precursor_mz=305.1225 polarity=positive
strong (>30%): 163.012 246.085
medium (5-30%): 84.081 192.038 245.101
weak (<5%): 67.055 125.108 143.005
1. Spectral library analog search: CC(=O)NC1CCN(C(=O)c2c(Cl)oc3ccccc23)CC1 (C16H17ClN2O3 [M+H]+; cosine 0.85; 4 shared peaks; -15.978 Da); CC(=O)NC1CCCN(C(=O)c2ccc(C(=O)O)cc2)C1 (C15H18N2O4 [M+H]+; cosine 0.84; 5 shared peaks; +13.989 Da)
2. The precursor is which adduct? [M+H]+
3. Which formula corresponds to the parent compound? C12H15F3N4O2
4. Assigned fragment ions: 246.085 C10H11F3N3O+, 245.101 C10H12F3N4+, 192.038 C6H5F3N3O+, 163.012 C5H2F3N2O+, 84.081 C5H10N+
5. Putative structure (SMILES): CC(=O)NCC1CCCN1C(=O)c1cc(C(F)(F)F)n[nH]1
6. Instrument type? Bruker timsTOF Pro 2
7. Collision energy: 40 eV
8. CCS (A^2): 163.8
